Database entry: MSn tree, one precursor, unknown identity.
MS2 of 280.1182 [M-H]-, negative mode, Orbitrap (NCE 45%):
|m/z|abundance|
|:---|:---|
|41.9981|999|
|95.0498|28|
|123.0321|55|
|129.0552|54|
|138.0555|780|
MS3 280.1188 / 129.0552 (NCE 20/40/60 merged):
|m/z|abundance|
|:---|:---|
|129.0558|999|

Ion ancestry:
C14H18NO5-, minus C8H9NO2 gives C6H9O3-
- Formula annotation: C14H19NO5
- SMILES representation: Cc1cc(C(=O)NCC2(C(=O)O)CCOCC2)c(C)o1
